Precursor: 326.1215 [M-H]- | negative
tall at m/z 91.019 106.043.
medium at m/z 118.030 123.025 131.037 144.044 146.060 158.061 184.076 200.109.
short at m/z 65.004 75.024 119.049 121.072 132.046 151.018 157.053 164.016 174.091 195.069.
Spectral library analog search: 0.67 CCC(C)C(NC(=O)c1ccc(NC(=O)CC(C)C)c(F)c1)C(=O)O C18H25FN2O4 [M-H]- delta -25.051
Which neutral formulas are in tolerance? C11H17N7O5 (-1.0 ppm), C16H19F2NO4 (+1.7 ppm), C12H18FN7OS (+3.1 ppm), C16H23Cl2N3 (+5.7 ppm), C13H23F2NO4S (-8.6 ppm); 46 CHNOPSFCl formulas within 10 ppm
Predicted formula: C16H19F2NO4
MS2 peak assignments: 184.076 C12H10NO-; 158.061 C10H8NO-; 146.060 C9H8NO-; 144.044 C9H6NO-; 123.025 C7H4FO-; 118.030 C7H4NO-; 106.043 C7H6O-; 91.019 C6H3O-
Name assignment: 1-[(2,2-difluoro-1,3-dioxaindan-4-yl)methyl]-2,6-dimethylpiperidine-4-carboxylic acid
What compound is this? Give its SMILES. CC1CC(C(=O)O)CC(C)N1Cc1cccc2c1OC(F)(F)O2
Instrument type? Bruker timsTOF Pro 2
Energy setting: 60 eV
Collision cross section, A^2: 183.0
